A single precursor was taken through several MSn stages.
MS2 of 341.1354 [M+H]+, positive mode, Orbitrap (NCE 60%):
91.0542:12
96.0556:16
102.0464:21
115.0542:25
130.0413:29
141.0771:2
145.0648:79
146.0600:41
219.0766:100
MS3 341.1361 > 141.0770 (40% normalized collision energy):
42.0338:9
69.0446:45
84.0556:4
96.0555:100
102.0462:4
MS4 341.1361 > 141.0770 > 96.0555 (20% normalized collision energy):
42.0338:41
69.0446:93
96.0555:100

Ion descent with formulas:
C16H17N6O3+ -(C11H8N2O2)-> C5H9N4O+ -(CH3NO)-> C4H6N3+
- Which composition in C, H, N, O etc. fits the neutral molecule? C16H16N6O3
- SMILES: COc1cccc(-c2cc(C(=O)Nc3cnn(CC(N)=O)c3)[nH]n2)c1
- Proper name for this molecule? N-[1-(carbamoylmethyl)-1H-pyrazol-4-yl]-3-(3-methoxyphenyl)-1H-pyrazole-5-carboxamide
